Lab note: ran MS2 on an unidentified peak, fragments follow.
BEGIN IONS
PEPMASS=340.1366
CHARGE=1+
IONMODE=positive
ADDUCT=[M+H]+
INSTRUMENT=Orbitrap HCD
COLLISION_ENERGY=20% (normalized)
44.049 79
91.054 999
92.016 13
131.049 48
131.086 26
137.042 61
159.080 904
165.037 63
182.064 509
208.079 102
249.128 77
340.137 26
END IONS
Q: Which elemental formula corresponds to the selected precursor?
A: C20H22NO2S+
Q: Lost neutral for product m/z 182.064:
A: C11H10O
Q: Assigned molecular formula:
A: C20H21NO2S
Q: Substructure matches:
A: amide; thioether; benzene ring; furan
Q: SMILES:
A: CC(Cc1cc2ccccc2o1)NC(=O)CSCc1ccccc1
